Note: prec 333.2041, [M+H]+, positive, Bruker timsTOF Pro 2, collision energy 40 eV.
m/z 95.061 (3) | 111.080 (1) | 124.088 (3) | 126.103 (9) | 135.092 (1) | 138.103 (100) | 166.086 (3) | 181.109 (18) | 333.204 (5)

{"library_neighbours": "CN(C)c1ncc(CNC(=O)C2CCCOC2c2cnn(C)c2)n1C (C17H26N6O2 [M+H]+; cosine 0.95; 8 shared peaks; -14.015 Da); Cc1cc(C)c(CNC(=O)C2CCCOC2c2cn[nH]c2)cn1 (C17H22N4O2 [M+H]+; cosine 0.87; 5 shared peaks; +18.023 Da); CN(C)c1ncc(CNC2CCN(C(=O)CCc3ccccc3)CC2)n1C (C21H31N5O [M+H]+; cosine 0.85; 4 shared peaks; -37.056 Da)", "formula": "C16H24N6O2", "smiles": "C1CCOC(c2cn[nH]c2)C1C(=O)NCc1cnc(N(C)C)n1C", "name": "(2R,3R)-N-{[2-(dimethylamino)-1-methyl-1H-imidazol-5-yl]methyl}-2-(1H-pyrazol-4-yl)oxane-3-carboxamide"}
